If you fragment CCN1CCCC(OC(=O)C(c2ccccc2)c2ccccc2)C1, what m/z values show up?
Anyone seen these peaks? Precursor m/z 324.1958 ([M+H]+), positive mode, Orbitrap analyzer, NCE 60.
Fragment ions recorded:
167.085 (100) | 166.077 (11) | 165.069 (29) | 152.061 (28) | 112.112 (41) | 110.096 (2) | 84.080 (49) | 58.065 (7) | 56.049 (9) | 55.054 (3)
